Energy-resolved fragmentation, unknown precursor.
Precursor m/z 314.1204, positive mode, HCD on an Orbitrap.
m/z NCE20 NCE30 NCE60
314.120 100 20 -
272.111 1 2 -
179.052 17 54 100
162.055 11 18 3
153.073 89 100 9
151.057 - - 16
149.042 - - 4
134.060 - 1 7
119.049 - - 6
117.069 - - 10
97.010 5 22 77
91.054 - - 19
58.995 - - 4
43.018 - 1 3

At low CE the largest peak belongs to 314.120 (C18H20NO2S+); by high CE, 179.052 (C10H11OS+) is largest.
Precursor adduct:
[M+H]+
Main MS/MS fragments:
179.052 C10H11OS+, 162.055 C9H8NO2+, 153.073 C9H13S+, 151.057 C9H11S+, 97.010 C5H5S+, 91.054 C7H7+
Identify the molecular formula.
C18H19NO2S
SMILES:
CC(=O)c1cccc(NC(=O)c2csc3c2CCC(C)C3)c1
